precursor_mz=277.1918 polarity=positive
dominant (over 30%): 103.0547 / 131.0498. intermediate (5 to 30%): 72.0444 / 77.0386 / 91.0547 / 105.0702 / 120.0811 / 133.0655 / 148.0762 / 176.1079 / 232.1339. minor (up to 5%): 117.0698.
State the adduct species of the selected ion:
[M+H]+
What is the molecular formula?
C16H24N2O2
Looking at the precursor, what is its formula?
C16H25N2O2+
Main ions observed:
232.1339 C14H18NO2+, 176.1079 C11H14NO+, 148.0762 C9H10NO+, 133.0655 C9H9O+, 131.0498 C9H7O+, 105.0702 C8H9+, 103.0547 C8H7+, 72.0444 C3H6NO+
What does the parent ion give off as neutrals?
C2H7N (dimethylamine or ethylamine) to 232.1339
Annotation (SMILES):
CCC(C)C(=O)NCCc1cccc(C(=O)N(C)C)c1
Which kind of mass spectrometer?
Bruker timsTOF Pro 2
Energy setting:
40 eV
Collision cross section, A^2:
163.3
